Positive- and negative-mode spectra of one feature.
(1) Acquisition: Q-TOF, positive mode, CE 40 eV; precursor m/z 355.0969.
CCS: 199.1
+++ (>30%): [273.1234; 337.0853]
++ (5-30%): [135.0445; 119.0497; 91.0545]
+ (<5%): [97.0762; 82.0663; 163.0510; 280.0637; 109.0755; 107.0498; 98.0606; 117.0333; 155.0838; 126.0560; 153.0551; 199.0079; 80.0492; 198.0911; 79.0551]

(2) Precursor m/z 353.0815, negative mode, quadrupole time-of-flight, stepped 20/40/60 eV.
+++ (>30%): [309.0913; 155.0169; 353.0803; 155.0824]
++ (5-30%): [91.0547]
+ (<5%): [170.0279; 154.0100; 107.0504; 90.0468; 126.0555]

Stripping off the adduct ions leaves 354.0896 from 355.0969 as [M+H]+, 354.0888 from 353.0815 as [M-H]-.
Q: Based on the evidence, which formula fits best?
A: C15H18N2O6S
Q: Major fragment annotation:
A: from the [M-H]- precursor, 309.0913 C14H17N2O4S-, 170.0279 C7H8NO2S-, 155.0824 C7H11N2O2-, 155.0169 C7H7O2S-, 91.0547 C7H7-
Q: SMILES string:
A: N1(S(=O)(=O)c2ccc(C(=O)O)c(C)c2)CCC2OCC(=O)NC2C1
